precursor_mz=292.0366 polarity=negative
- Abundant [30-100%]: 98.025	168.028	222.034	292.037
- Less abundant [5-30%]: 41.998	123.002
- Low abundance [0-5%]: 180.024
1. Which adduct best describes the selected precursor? [M-H]-
2. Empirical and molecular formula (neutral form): C10H10F3N3O2S
3. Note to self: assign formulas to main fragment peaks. 222.034 C9H8N3O2S-; 180.024 C7H6N3OS-; 168.028 C5H5F3NO2-; 123.002 C5H3N2S-; 98.025 C4H4NO2-; 41.998 CNO-
4. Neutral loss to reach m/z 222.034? CHF3
5. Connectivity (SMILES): CC(O)(CNC(=O)c1csc2cncn12)C(F)(F)F
6. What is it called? N-(3,3,3-trifluoro-2-hydroxy-2-methylpropyl)imidazo[4,3-b][1,3]thiazole-3-carboxamide
7. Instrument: Orbitrap ID-X
8. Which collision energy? NCE 20%
